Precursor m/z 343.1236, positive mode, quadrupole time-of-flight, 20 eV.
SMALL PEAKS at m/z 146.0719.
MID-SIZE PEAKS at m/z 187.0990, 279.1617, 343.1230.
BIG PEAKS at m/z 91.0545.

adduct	[M+H]+
neutral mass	342.1150
precursor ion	C17H19N4O2S+
fragments	187.0990 C10H11N4+, 146.0719 C8H8N3+, 91.0545 C7H7+
diagnostic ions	91.0545 = benzyl/tropylium
formula	C17H18N4O2S
rdbe	11
groups	aniline nitrogen; nitrile; sulfonamide; benzene ring; pyridine; piperazine
smiles	N#Cc1ccnc(N2CCN(S(=O)(=O)Cc3ccccc3)CC2)c1
